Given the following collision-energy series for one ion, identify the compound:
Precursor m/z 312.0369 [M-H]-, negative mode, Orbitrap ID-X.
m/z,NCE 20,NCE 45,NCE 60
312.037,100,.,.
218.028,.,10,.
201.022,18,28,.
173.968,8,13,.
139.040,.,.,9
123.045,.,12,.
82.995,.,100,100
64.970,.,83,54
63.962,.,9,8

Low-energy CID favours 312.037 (C13H14NO4S2-), whereas high-energy CID favours 82.995 (C4H3S-).
1. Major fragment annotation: 201.022 C8H9O4S-, 173.968 C5H4NO2S2-, 123.045 C7H7O2-, 82.995 C4H3S-, 64.970 HO2S-
2. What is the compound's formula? C13H15NO4S2
3. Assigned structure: COc1ccc(S(=O)(=O)NCc2cccs2)cc1OC
